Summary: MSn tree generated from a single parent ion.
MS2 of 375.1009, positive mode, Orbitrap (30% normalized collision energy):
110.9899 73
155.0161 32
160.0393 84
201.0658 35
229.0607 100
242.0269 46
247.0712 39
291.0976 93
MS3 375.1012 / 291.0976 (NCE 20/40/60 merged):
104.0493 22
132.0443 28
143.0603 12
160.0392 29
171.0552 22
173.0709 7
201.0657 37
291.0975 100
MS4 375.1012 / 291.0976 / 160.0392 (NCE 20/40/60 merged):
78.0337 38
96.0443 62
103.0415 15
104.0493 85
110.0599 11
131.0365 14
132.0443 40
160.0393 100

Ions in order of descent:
C18H19N2O5S+, minus C4H4S gives C14H15N2O5+, minus C5H9NO3 gives C9H6NO2+
Q: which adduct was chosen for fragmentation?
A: [M+H]+
Q: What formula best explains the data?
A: C18H18N2O5S
Q: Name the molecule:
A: 4-hydroxy-1-[2-(2-hydroxyethoxy)ethyl]-2-pyridin-2-yl-3-(thiophene-2-carbonyl)-2H-pyrrol-5-one
Q: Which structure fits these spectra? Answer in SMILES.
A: O=C(C1=C(O)C(=O)N(CCOCCO)C1c1ccccn1)c1cccs1
